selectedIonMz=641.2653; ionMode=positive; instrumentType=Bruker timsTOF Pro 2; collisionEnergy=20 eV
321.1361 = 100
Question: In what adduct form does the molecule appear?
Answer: [2M+H]+
Question: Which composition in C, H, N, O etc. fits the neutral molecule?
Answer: C15H17FN4O3
Question: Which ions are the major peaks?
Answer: 321.1361 C15H18FN4O3+
